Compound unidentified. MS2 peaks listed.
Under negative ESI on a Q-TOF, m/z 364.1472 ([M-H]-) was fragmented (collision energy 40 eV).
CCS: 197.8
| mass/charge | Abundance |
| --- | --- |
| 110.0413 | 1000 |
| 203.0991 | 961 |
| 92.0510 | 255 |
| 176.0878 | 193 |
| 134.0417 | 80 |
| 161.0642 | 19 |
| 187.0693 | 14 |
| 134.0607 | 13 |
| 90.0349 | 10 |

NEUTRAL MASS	365.1540
FRAGMENTS	203.0991 C12H12FN2-; 92.0510 C6H6N-
FORMULA	C21H20FN3O2
GROUPS	amide; benzene ring; pyrazole; aryl fluoride
NAME	N-(1,3-dihydro-2-benzofuran-5-yl)-1-(4-fluorophenyl)-5-(propan-2-yl)-1H-pyrazole-4-carboxamide
SMILES	CC(C)c1c(C(=O)Nc2ccc3c(c2)COC3)cnn1-c1ccc(F)cc1
